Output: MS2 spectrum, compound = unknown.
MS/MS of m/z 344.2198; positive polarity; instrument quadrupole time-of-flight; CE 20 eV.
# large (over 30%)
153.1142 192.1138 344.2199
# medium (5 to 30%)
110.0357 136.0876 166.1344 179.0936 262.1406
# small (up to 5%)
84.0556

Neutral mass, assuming [M+H]+: 344.2198 - 1.0073 = 343.2125 Da.
Formula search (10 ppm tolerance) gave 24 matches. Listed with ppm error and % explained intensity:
C19H28F3NO +0.7 ppm, 95%
C17H25N7O +1.4 ppm, 100%
C14H26FN7O2 -2.0 ppm, 95%
C15H30N5O2P -3.5 ppm, 100%
C21H29NO3 -6.5 ppm, 95%
Tied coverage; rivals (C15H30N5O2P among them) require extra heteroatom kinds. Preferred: C17H25N7O, +1.4 ppm, RDBE 9.
Diagnostic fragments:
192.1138 C10H14N3O+, loss of C7H12N4
179.0936 C8H11N4O+, loss of C9H15N3
153.1142 C7H13N4+, loss of C10H13N3O
136.0876 C7H10N3+, loss of C10H16N4O
110.0357 C4H4N3O+, loss of C13H22N4
Annotated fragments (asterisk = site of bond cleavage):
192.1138 *C(=O)Nc1ccnn1C1CCCCC1
179.0936 *C(=O)NC1CCCn2nc(C)nc21
153.1142 *NC1CCCn2nc(C)nc21
136.0876 *C1CCCn2nc(C)nc21
Formula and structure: C17H25N7O; Cc1nc2n(n1)CCCC2NC(=O)Nc1ccnn1C1CCCCC1
